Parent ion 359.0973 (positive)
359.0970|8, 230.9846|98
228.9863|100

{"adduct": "[M+H]+", "formula": "C15H23BrN2O3", "fragments": "228.9863 C9H10BrO2+", "rdbe": "5", "groups": "methoxy; secondary amine; tertiary amine; benzene ring; morpholine; aryl bromide", "smiles": "COc1cc(Br)c(CNCC2CN(C)CCO2)cc1OC", "name": "[(2-bromo-4,5-dimethoxyphenyl)methyl][(4-methylmorpholin-2-yl)methyl]amine", "instrument": "Bruker timsTOF Pro 2", "collision_energy": "20 eV", "ccs": "174.4"}
